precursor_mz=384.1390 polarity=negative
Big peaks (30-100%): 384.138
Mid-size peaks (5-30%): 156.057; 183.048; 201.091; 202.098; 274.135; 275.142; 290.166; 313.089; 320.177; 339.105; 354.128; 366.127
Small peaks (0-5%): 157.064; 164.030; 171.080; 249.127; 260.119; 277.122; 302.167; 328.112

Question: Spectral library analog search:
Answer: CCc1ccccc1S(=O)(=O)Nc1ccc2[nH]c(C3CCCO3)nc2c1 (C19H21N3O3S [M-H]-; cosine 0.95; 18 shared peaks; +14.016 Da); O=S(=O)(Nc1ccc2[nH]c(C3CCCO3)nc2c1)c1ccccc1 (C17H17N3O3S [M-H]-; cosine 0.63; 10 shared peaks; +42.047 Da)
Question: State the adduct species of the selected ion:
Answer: [M-H]-
Question: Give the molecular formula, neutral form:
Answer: C20H23N3O3S
Question: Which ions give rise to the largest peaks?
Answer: 354.128 C19H20N3O2S-, 202.098 C11H12N3O-, 183.048 C9H11O2S-
Question: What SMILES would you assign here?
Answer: CC(C)c1ccccc1S(=O)(=O)Nc1ccc2[nH]c(C3CCCO3)nc2c1
Question: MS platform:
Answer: Bruker timsTOF Pro 2
Question: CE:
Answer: 40 eV
Question: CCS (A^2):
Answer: 198.3
